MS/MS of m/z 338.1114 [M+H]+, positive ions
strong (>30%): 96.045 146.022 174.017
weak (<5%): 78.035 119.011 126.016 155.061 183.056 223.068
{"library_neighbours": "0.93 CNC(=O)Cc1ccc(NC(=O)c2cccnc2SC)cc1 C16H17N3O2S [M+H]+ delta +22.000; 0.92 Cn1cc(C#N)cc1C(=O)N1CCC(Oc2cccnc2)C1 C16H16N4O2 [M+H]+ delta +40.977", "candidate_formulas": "C16H14F3N3O2 (+0.9 ppm), C14H25ClNO2PS (+2.7 ppm), C18H21ClFNS (-7.7 ppm), C8H15F4N5O5 (+9.5 ppm); 73 CHNOPSFCl formulas within 10 ppm", "formula": "C16H14F3N3O2", "precursor_ion": "C16H15F3N3O2+", "groups": "amide, pyridine, pyrrolidine, trifluoromethyl", "name": "4-[(3R)-3-(pyridin-4-yloxy)pyrrolidine-1-carbonyl]-3-(trifluoromethyl)pyridine", "smiles": "O=C(c1ccncc1C(F)(F)F)N1CCC(Oc2ccncc2)C1", "instrument": "Bruker timsTOF Pro 2", "collision_energy": "40 eV", "ccs": "175.1"}
